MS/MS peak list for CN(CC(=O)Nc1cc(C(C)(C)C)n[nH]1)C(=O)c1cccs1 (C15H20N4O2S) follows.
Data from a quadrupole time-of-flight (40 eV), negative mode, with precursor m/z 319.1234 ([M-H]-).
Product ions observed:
mass: [164.083, 220.096, 138.104, 82.996, 235.120, 136.994, 149.059, 164.988]
I: [100, 59, 55, 17, 13, 11, 9, 6]
